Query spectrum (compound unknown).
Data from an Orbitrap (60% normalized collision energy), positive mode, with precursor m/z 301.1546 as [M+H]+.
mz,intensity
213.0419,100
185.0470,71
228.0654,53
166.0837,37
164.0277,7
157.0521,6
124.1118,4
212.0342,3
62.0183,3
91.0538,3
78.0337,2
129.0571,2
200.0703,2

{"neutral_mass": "300.1474", "precursor_ion": "C17H21N2O3+", "fragments": "228.0654 C13H10NO3+, 213.0419 C12H7NO3+, 185.0470 C11H7NO2+, 157.0521 C10H7NO+", "neutral_losses": "C4H11N (diethylamine) to 228.0654", "formula": "C17H20N2O3", "rdbe": "9", "groups": "amide; methoxy; benzene ring; pyridine", "name": "N,N-diethyl-2-(2-methoxyphenoxy)nicotinamide", "smiles": "C(C)N(CC)C(=O)c1cccnc1Oc1ccccc1OC"}
